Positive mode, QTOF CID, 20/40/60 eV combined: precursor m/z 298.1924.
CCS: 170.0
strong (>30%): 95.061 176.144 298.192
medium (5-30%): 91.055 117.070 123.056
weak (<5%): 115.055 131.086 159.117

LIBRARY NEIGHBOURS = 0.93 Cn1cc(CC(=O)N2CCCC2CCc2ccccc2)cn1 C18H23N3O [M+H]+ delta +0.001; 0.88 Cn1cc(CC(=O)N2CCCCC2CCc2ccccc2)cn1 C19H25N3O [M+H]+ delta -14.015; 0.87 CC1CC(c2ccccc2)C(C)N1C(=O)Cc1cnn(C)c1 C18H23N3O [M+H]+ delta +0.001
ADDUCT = [M+H]+
FORMULA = C18H23N3O
FRAGMENTS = 176.144 C12H18N+, 131.086 C10H11+, 123.056 C6H7N2O+, 117.070 C9H9+, 115.055 C9H7+, 95.061 C5H7N2+, 91.055 C7H7+
DIAGNOSTIC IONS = 91.055 = benzyl/tropylium
GROUPS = amide; benzene ring; pyrrolidine; pyrazole
SMILES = Cc1cc(CC(=O)N2CCCC2CCc2ccccc2)n[nH]1
